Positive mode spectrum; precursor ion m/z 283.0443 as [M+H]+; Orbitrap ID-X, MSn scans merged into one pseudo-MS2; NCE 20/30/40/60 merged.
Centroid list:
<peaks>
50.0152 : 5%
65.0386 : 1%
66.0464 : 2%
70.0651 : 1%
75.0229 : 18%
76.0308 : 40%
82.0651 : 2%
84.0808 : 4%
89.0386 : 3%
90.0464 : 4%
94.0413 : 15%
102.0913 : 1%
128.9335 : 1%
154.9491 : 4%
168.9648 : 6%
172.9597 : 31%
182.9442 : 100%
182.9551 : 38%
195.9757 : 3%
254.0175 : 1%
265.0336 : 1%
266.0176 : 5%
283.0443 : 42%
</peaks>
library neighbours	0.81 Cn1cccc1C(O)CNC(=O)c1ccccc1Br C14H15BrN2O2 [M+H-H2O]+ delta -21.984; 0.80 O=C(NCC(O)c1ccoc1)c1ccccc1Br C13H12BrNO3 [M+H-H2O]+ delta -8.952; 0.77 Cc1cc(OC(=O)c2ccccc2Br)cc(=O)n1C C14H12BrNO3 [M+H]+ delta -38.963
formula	C12H15BrN2O
smiles	NCC1CCN(C(=O)c2ccc(Br)cc2)C1
